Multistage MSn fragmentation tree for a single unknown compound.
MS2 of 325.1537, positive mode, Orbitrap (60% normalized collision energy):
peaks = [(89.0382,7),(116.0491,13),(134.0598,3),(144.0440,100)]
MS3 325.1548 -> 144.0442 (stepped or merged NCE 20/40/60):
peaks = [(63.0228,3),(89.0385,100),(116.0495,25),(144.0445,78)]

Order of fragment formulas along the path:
C19H21N2O3+ -(C10H15NO2)-> C9H6NO+
{"adduct": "[M+H]+", "formula": "C19H20N2O3", "smiles": "COc1cccc(C(CNC(=O)c2cc3ccccc3[nH]2)OC)c1"}
